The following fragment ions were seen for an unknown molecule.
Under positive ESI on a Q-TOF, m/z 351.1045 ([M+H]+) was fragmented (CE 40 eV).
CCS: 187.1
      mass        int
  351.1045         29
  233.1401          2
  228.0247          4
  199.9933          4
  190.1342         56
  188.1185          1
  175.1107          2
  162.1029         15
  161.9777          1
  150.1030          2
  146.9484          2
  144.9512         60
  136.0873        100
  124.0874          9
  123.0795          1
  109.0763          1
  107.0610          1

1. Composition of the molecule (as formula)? C16H19ClN4OS
2. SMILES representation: CCc1cc(N2CCC(NC(=O)c3sccc3Cl)CC2)ncn1
